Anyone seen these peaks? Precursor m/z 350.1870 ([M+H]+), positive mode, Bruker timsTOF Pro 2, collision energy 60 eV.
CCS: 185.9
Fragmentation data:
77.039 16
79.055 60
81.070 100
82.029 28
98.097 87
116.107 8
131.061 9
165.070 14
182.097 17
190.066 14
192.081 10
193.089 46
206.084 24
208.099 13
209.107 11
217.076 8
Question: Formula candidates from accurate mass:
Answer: C21H23N3O2 (+2.0 ppm), C11H21F2N9O2 (+3.1 ppm), C16H21F2N7 (-8.4 ppm); 39 CHNOPSFCl formulas within 10 ppm
Question: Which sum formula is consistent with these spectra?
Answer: C21H23N3O2
Question: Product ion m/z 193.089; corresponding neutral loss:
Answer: C7H13N2O2
Question: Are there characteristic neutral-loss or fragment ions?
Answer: 77.039 = phenyl
Question: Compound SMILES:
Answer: CC1CCC(O)CN1C(=O)Nc1c(-c2ccccc2)[nH]c2ccccc12
